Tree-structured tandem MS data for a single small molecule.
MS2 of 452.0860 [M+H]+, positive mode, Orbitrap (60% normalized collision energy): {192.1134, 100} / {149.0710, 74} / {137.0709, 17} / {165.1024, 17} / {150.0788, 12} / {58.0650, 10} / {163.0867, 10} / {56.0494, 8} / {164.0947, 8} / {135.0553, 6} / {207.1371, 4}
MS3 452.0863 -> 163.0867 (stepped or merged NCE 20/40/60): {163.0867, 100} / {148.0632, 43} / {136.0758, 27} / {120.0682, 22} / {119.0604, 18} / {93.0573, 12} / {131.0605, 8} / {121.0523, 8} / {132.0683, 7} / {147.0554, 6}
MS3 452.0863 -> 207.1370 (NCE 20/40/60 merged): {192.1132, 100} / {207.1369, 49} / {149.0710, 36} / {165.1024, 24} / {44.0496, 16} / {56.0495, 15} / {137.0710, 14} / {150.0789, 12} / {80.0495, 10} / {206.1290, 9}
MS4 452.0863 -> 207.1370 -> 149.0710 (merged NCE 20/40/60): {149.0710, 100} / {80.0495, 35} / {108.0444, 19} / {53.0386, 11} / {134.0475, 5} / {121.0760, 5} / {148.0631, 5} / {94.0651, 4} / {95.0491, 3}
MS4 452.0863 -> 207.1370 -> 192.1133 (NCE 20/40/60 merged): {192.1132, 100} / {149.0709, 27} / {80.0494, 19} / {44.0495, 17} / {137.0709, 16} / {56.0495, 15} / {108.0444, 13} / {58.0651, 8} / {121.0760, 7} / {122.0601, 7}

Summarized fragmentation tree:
C20H23ClN3O3S2+ -(C11H12ClNO2S2)-> C9H11N2O+
FORMULA	C20H22ClN3O3S2
CLASS	Piperazines
SMILES	COc1ccc(NS(=O)(=O)c2sc3ccc(Cl)cc3c2C)cc1N1CCNCC1
